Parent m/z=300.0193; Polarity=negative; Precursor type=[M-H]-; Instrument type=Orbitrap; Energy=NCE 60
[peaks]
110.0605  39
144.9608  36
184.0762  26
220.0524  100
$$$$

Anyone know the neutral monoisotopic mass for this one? 301.0272
From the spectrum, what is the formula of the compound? C13H13Cl2NO3
Annotate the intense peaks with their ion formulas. 220.0524 C12H11ClNO-, 184.0762 C12H10NO-, 144.9608 C6H3Cl2-, 110.0605 C6H8NO-
Please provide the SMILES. O=C(O)c1cc(Cl)c(Cl)cc1C(=O)N1CCCCC1
